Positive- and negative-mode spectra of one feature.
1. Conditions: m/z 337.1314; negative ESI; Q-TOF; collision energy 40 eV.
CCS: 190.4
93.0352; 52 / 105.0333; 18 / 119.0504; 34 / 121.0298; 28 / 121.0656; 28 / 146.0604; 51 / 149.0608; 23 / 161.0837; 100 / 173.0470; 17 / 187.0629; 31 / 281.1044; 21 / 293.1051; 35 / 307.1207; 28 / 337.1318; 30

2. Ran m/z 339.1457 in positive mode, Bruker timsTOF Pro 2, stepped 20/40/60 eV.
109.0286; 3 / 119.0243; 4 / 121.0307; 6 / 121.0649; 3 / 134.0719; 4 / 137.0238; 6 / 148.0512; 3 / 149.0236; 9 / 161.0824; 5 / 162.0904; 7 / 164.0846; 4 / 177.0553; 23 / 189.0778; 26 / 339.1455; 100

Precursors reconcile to 338.1387 from 337.1314 as [M-H]-, 338.1384 from 339.1457 as [M+H]+.
Question: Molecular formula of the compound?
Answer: C18H18N4O3
Question: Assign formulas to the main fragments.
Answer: from the [M-H]- precursor, 293.1051 C16H13N4O2-, 161.0837 C8H9N4-, 146.0604 C9H8NO-, 119.0504 C8H7O-, 93.0352 C6H5O-
Question: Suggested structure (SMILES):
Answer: Cc1nn(C)c2ncc(NC(=O)c3ccc4c(c3)OCCCO4)cc12
